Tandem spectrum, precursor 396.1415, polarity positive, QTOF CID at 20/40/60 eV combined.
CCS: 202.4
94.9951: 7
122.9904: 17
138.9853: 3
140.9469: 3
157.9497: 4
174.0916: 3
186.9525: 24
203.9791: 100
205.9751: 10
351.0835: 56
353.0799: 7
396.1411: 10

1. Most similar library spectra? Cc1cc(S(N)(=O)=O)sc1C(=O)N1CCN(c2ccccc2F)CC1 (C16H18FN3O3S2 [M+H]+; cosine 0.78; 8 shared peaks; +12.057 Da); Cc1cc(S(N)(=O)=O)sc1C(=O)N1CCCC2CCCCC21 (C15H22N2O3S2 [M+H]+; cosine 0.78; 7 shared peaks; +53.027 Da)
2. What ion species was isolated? [M+H]+
3. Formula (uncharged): C18H25N3O3S2
4. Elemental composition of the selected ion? C18H26N3O3S2+
5. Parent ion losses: C2H7N (dimethylamine or ethylamine) to 351.0835
6. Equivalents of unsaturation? 8
7. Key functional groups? amide, tertiary amine, sulfonamide, benzene ring, thiophene
8. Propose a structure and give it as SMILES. CCc1ccc(C(CNC(=O)c2sc(S(N)(=O)=O)cc2C)N(C)C)cc1
